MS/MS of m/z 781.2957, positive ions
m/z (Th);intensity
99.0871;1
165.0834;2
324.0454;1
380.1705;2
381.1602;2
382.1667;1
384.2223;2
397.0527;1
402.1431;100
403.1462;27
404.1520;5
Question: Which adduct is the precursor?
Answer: [2M+Na]+
Question: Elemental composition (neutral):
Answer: C21H21N3O4
Question: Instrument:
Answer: Bruker timsTOF Pro 2
Question: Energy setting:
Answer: 40 eV
Question: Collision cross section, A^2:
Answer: 260.7
